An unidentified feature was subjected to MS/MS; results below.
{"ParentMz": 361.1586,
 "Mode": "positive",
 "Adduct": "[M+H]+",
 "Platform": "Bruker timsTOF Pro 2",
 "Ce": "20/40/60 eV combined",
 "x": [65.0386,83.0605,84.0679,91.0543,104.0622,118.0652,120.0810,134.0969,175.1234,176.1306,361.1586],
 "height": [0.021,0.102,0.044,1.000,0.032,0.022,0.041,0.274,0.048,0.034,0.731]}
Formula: C19H24N2O3S
Smiles: COc1ccc(C)cc1S(=O)(=O)N1CCN(Cc2ccccc2)CC1
